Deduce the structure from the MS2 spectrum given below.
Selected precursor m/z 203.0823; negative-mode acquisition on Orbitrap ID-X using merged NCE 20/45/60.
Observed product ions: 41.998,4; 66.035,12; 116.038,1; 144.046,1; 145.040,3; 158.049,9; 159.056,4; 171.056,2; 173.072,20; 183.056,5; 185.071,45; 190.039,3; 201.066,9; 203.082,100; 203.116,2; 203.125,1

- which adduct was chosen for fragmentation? [M-H]-
- What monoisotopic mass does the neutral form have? 204.0899
- What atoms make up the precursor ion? C11H11N2O2-
- Neutral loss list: H2O (water) to 185.071; CH2O (formaldehyde) to 173.072
- What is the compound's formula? C11H12N2O2
- Report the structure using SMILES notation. OCCCc1nc(O)c2ccccc2n1
- State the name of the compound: Pegamine
- Family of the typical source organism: Nitrariaceae
